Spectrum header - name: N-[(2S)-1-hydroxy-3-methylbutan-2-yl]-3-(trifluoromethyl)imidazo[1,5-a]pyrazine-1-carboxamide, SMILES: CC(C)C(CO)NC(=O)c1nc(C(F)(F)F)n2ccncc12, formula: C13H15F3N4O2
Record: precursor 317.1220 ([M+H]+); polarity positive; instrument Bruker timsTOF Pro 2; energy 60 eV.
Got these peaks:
68.0141 6
79.0300 4
91.0296 21
92.0137 42
119.0246 24
132.0062 11
136.0308 5
139.0109 8
159.0172 12
166.0216 15 C7H2F2N3+
186.0281 26 C7H3F3N3+
214.0227 100 C8H3F3N3O+
